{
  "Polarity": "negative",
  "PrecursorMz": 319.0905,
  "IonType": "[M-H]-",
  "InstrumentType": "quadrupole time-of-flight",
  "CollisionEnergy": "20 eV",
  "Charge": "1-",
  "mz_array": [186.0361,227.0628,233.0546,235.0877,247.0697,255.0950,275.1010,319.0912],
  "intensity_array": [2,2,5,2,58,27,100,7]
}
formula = C16H14F2N2O3
smiles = C(C)(C)c1nc(C=Cc2c(F)ccc(O)c2F)ncc1C(=O)O
name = 2-[2-(2,6-difluoro-3-hydroxyphenyl)ethenyl]-4-(propan-2-yl)pyrimidine-5-carboxylic acid
